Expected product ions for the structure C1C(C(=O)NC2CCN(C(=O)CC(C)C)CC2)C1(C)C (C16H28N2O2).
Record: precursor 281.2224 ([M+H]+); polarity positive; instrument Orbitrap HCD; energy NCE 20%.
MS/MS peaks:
<mz_values>69.070 84.081 97.065 101.107 168.139 185.165 197.165 224.176 281.223</mz_values>
<intensity_values>2.0 3.2 100.0 2.2 3.3 74.1 18.0 2.9 22.1</intensity_values>
